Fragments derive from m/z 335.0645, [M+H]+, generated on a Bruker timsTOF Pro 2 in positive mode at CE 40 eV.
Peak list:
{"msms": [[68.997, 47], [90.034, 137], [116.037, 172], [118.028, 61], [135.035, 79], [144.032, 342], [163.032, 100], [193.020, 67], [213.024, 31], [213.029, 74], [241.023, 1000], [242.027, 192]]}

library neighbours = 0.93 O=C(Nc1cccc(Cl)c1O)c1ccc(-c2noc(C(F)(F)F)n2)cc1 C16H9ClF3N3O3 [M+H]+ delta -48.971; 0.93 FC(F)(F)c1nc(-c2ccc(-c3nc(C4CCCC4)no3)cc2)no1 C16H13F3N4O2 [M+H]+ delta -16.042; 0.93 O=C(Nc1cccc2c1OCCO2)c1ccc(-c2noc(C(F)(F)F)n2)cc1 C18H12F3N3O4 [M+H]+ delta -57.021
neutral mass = 334.0565
candidate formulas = C16H9F3N2O3 (+2.1 ppm), C9H17F2N2O5PS (+2.5 ppm), C10H20ClO8P (-3.6 ppm), C9H20FN2O4PS2 (-4.2 ppm), C11H18ClF3N2S2 (+6.0 ppm); 108 CHNOPSFCl formulas within 10 ppm
formula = C16H9F3N2O3
rdbe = 12
groups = ester, benzene ring, trifluoromethyl
name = phenyl 4-[5-(trifluoromethyl)-1,2,4-oxadiazol-3-yl]benzoate
smiles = O=C(Oc1ccccc1)c1ccc(-c2noc(C(F)(F)F)n2)cc1
